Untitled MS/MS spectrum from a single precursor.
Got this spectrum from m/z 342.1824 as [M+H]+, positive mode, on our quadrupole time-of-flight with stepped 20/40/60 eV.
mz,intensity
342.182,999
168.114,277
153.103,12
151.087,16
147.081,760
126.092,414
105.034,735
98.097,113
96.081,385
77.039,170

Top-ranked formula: C19H23N3O3. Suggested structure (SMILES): c1ccc(C2(c3nc(C4CN5CCCC5CO4)no3)CCCO2)cc1.
